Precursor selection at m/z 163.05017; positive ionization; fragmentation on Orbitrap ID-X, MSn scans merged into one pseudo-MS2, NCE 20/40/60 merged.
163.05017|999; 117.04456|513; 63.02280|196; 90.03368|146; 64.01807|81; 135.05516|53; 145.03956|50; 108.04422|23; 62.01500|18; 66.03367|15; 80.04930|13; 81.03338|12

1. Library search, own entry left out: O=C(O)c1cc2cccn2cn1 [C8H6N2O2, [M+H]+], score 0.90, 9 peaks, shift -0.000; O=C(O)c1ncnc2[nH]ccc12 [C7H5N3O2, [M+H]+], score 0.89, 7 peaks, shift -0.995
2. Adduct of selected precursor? [M+H]+
3. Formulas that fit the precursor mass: C8H6N2O2 (-0.2 ppm)
4. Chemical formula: C8H6N2O2
5. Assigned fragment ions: 145.03956 C8H5N2O+, 135.05516 C7H7N2O+, 117.04456 C7H5N2+
6. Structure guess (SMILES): O=C(O)c1c[nH]c2cccnc12
